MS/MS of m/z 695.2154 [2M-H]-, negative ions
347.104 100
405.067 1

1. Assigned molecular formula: C20H16N2O4
2. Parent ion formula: C40H31N4O8-
3. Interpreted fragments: 347.104 C20H15N2O4-
4. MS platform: Bruker timsTOF Pro 2
5. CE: 20 eV
6. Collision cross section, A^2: 254.8
